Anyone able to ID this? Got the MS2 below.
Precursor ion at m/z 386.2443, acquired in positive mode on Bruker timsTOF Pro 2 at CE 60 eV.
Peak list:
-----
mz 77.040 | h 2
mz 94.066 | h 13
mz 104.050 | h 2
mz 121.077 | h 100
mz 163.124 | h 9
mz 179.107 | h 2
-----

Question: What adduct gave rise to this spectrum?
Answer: [M+H]+
Question: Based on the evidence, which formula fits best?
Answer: C22H31N3O3
Question: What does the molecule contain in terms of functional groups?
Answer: amide; methoxy; benzene ring; pyrazole
Question: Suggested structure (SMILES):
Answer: COc1ccc(C(C)(C)C(=O)NC2CCCc3cn(C(C)C)nc32)cc1OC
Question: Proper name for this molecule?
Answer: 2-(3,4-dimethoxyphenyl)-2-methyl-N-[2-(propan-2-yl)-4,5,6,7-tetrahydro-2H-indazol-7-yl]propanamide
